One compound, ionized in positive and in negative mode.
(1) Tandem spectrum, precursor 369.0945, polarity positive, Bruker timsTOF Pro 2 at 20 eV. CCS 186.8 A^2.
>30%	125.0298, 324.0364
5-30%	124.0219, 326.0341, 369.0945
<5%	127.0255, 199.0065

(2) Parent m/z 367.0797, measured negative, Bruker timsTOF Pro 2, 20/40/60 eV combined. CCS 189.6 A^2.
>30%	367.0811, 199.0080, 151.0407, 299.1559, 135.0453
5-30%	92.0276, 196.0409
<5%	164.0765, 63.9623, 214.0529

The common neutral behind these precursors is 368.0872 from 369.0945 as [M+H]+, 368.0870 from 367.0797 as [M-H]-.
formula	C16H20N2O4S2
fragments	from the [M+H]+ precursor, 324.0364 C14H14NO4S2+; 125.0298 C6H7NS+; 124.0219 C6H6NS+
smiles	N(CC(c1cccs1)N(C)C)S(=O)(=O)c1ccc(C(=O)OC)cc1
